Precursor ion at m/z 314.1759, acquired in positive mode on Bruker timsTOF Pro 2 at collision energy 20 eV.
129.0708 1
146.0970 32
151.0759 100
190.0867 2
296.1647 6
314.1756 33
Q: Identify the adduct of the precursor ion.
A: [M+H]+
Q: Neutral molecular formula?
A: C19H23NO3
Q: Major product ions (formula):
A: 296.1647 C19H22NO2+, 151.0759 C9H11O2+, 146.0970 C10H12N+
Q: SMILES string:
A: c1(C(=O)N2CCc3ccccc3C2CO)cc(C(C)C)oc1C
Q: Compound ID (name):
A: {2-[2-methyl-5-(propan-2-yl)furan-3-carbonyl]-1,2,3,4-tetrahydroisoquinolin-1-yl}methanol
